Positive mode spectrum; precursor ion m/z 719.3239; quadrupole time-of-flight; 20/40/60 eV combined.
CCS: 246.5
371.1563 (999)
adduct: [2M+Na]+
formula: C16H23F3N2O3
